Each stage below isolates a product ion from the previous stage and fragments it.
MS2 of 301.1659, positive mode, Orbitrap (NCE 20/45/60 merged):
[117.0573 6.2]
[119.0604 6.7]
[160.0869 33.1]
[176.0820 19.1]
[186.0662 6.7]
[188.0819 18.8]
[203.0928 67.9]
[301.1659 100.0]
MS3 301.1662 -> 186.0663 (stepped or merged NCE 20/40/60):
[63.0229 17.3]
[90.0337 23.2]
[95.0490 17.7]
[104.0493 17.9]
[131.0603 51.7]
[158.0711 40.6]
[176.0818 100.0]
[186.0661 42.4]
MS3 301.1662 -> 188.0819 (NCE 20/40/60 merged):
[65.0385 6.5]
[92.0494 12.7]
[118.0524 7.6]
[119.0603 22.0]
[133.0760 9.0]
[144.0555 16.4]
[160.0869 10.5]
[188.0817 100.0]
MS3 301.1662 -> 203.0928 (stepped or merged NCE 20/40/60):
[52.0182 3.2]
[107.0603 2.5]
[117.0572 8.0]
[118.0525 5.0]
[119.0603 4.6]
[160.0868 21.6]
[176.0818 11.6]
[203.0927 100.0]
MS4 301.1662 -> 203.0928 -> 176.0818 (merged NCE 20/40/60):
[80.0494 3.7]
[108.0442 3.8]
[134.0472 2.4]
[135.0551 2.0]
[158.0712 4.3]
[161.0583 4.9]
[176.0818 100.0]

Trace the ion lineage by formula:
C16H21N4O2+ -(C6H13NO)-> C10H8N3O+
C16H21N4O2+ -(C6H11NO)-> C10H10N3O+
C16H21N4O2+ -(C6H10O)-> C10H11N4O+ -(CHN)-> C9H10N3O+
Adduct	[M+H]+
Formula	C16H20N4O2
Smiles	Cn1cc(-c2cncc(C(=O)NC3CCC(O)CC3)c2)cn1
